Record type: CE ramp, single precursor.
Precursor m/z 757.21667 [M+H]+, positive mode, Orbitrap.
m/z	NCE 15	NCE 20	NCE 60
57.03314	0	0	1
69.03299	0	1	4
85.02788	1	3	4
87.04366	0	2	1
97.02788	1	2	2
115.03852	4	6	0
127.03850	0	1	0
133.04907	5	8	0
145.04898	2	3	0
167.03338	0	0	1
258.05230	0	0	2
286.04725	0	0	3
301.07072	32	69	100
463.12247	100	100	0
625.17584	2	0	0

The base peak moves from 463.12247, C22H23O11+, at the lowest energy to 301.07072, C16H13O6+, at the highest.
FRAGMENTS: 463.12247 C22H23O11+, 301.07072 C16H13O6+
FORMULA: C33H40O20
CLASS: Phenylpropanoids and polyketides / Flavonoids
NP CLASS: Shikimates and Phenylpropanoids > Flavonoids
SMILES: COc1cc(O)c2c(=O)c(OC3OC(CO)C(O)C(O)C3OC3OCC(O)(CO)C3O)c(-c3ccc(OC4OC(CO)C(O)C(O)C4O)cc3)oc2c1
NAME: Complanatoside b
